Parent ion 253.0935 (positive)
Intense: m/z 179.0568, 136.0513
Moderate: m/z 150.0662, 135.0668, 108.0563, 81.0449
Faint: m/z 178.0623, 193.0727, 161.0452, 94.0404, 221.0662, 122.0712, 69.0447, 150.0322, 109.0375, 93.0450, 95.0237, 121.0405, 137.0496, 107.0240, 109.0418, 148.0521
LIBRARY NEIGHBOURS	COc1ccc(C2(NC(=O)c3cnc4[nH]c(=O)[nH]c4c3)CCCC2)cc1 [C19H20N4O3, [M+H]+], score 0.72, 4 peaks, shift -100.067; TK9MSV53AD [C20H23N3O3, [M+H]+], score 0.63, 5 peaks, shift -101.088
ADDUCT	[M+H]+
NEUTRAL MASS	252.0859
CANDIDATE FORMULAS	C10H12N4O4 (+1.5 ppm), C9H17ClN2O4 (-5.8 ppm), C5H12F4N4O3 (+6.6 ppm), C8H9FN8O (-8.4 ppm), C10H15ClF2N2O (+8.4 ppm); 18 CHNOPSFCl formulas within 10 ppm
FORMULA	C10H12N4O4
FRAGMENTS	221.0662 C9H9N4O3+, 193.0727 C8H9N4O2+, 179.0568 C7H7N4O2+, 178.0623 C8H8N3O2+, 161.0452 C7H5N4O+, 135.0668 C6H7N4+
NEUTRAL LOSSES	CH4O (methanol) to 221.0662
SMILES	COC(=O)CCc1nc2c([nH]1)c(=O)[nH]c(=O)n2C
INSTRUMENT	Bruker timsTOF Pro 2
COLLISION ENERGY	40 eV
CCS	154.6
